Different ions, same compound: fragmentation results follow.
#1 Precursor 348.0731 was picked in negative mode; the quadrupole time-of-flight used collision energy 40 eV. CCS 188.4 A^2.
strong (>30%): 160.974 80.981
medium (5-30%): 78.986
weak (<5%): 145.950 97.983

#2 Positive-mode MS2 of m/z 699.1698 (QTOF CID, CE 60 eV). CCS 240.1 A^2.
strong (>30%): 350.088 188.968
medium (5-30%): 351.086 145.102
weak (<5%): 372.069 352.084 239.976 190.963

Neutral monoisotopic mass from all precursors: 349.0804 from 348.0731 as [M-H]-, 349.0813 from 699.1698 as [2M+H]+.
FORMULA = C17H19NO3S2
FRAGMENTS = from the [2M+H]+ precursor, 350.088 C17H20NO3S2+; 188.968 C6H5O3S2+; 145.102 C11H13+
NAME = N-[2-(2,3-dihydro-1H-inden-1-yl)ethyl]-5-methanesulfonylthiophene-2-carboxamide
SMILES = CS(=O)(=O)c1ccc(C(=O)NCCC2CCc3ccccc32)s1
